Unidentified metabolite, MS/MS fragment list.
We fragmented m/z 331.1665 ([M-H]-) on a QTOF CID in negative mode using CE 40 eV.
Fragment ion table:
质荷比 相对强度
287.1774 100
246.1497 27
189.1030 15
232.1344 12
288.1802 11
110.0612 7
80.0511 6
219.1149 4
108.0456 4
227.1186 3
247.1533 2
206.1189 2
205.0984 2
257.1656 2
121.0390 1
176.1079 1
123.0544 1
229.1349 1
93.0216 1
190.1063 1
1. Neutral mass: 332.1736
2. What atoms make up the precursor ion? C18H23N2O4-
3. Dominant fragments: 287.1774 C17H23N2O2-; 219.1149 C12H15N2O2-; 189.1030 C11H13N2O-; 110.0612 C6H8NO-; 80.0511 C5H6N-
4. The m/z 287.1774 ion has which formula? C17H23N2O2-
5. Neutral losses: CO2 (carbon dioxide) to 287.1774
6. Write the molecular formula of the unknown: C18H24N2O4
7. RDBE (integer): 8
8. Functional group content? carboxylic acid, amide, pyrrolidine
9. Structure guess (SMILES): Cn1c(C(=O)O)ccc1C(=O)N1CC2(CCOCC2)C2CCCC21
